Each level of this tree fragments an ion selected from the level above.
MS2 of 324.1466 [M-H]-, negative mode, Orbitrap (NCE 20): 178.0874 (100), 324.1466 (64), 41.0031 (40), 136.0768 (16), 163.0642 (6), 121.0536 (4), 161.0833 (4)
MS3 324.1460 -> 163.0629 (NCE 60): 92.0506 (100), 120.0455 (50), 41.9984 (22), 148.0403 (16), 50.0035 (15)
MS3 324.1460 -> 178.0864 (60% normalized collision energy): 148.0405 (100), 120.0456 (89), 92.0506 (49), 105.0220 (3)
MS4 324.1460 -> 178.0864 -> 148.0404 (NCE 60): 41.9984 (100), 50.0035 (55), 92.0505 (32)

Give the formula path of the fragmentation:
C17H18N5O2- -(C7H6N4)-> C10H12NO2- -(C2H6)-> C8H6NO2-
Which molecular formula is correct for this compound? C17H19N5O2. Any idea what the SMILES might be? COc1ccc(NC(=O)CCNc2cnc3cnccn23)c(C)c1. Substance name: 3-({IMIDAZO[1,2-A]PYRAZIN-3-YL}AMINO)-N-(4-METHOXY-2-METHYLPHENYL)PROPANAMIDE.
